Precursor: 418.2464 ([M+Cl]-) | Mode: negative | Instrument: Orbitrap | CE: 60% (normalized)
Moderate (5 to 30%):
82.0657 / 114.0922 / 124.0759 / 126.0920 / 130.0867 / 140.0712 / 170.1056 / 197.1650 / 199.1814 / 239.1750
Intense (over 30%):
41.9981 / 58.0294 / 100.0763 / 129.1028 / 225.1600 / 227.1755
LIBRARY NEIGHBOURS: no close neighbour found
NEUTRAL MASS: 383.2784
FORMULA: C20H37N3O4
DIAGNOSTIC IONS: 41.9981 = cyanate
CLASS: Carboxylic acids and derivatives / Amino acids, peptides, and analogues
GROUPS: amide; aldehyde
NAME: Calpain inhibitor I
SMILES: C(=O)(NC(CC(C)C)C(=O)NC(C=O)CCCC)C(CC(C)C)NC(C)=O
